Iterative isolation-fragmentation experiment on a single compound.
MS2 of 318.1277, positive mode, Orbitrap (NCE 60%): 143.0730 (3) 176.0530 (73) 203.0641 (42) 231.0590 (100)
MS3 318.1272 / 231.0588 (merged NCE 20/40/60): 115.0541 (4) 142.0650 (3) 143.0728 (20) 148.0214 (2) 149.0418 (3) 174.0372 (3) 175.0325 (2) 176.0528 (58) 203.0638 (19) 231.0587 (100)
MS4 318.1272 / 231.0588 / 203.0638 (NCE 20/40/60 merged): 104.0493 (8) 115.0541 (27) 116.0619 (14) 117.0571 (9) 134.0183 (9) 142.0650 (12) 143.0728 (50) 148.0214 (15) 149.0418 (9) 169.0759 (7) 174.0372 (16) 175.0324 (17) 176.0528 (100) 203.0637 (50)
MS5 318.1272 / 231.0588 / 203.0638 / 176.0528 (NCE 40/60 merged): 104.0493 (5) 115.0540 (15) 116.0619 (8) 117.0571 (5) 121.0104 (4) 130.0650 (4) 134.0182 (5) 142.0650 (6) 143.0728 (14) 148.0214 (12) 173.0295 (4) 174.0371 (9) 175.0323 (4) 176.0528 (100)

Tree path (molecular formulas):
C16H20N3O2S+, minus C4H9NO gives C12H11N2OS+, minus CO gives C11H11N2S+, minus CHN gives C10H10NS+
- Precursor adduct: [M+H]+
- Suggest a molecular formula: C16H19N3O2S
- Suggested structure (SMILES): C(=O)(c1cc2c3c(sc2nc1N)CCCC3)N1CCOCC1
